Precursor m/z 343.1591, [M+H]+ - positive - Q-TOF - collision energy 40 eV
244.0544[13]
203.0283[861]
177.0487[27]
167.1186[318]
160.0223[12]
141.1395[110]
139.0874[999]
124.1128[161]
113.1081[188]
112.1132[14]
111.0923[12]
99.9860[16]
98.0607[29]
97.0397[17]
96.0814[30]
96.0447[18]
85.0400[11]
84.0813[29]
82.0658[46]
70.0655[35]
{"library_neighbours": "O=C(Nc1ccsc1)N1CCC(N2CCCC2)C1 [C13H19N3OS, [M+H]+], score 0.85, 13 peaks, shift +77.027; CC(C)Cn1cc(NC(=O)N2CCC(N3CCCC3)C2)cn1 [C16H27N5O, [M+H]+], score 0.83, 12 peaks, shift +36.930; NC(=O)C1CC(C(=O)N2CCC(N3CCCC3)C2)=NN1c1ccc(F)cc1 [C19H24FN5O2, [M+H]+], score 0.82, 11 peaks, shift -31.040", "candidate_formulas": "C19H28Cl2O (+0.3 ppm), C18H22N4OS (+1.1 ppm), C14H30O5S2 (-4.8 ppm), C15H32ClO2PS (-9.0 ppm), C22H24ClF (-9.4 ppm); 54 CHNOPSFCl formulas within 10 ppm", "formula": "C18H22N4OS", "groups": "tertiary amine; urea; benzene ring; pyrrolidine", "smiles": "O=C(Nc1cc(-c2ccccc2)ns1)N1CCC(N2CCCC2)C1"}
